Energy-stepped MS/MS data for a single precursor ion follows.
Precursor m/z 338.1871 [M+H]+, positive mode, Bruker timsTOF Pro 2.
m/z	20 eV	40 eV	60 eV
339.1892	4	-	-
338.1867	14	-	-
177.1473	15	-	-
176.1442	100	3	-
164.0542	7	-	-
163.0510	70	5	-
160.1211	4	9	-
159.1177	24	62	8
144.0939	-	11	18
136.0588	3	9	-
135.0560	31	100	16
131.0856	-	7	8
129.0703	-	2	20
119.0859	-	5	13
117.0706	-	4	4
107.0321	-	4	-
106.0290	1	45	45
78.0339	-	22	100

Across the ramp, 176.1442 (C12H18N+) is the base peak at the low end and 78.0339 (C5H4N+) at the high end.
For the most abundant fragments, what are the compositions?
176.1442 C12H18N+, 163.0510 C8H7N2O2+, 159.1177 C12H15+, 144.0939 C11H12+, 135.0560 C7H7N2O+, 129.0703 C10H9+, 119.0859 C9H11+, 106.0290 C6H4NO+
MolecularFormula:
C20H23N3O2
Record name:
N-{2-[2-(3,4-dimethylphenyl)pyrrolidin-1-yl]-2-oxoethyl}pyridine-2-carboxamide
Can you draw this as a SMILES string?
Cc1ccc(C2CCCN2C(=O)CNC(=O)c2ccccn2)cc1C
